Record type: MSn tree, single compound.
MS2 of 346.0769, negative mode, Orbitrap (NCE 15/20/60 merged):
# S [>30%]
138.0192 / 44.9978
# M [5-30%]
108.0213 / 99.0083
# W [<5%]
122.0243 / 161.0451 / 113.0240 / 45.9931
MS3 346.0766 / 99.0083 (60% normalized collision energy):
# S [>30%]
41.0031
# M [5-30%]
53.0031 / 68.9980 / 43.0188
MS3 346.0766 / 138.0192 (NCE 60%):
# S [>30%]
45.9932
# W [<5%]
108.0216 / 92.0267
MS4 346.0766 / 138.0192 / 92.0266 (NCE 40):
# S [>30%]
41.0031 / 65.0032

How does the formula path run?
C13H16NO10-, minus C9H13NO7 gives C4H3O3-
C13H16NO10-, minus C7H12O7 gives C6H4NO3-, minus NO2 gives C6H4O-
- Precursor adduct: [M+HCOO]-
- Chemical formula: C12H15NO8
- Ontology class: Organooxygen compounds / Carbohydrates and carbohydrate conjugates
- SMILES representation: O=[N+]([O-])c1ccccc1OC1OC(CO)C(O)C(O)C1O
